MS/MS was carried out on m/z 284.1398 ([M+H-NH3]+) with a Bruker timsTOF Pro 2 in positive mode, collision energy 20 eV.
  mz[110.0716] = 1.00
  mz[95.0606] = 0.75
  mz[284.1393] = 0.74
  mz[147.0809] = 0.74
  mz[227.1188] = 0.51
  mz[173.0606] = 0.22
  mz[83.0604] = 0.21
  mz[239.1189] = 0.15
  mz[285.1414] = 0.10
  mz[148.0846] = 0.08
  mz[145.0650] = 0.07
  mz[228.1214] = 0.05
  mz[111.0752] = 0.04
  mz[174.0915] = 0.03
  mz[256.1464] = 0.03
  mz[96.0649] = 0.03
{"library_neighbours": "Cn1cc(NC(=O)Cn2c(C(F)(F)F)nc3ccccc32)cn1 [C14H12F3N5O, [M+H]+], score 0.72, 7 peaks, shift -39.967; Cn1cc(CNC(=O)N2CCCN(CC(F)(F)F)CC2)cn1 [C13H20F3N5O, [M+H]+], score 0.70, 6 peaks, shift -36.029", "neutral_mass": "300.1586", "formula": "C16H20N4O2", "fragments": "147.0809 C10H11O+; 110.0716 C5H8N3+; 95.0606 C5H7N2+", "smiles": "COc1cccc2c1CCC2(N)C(=O)NCc1cnn(C)c1"}
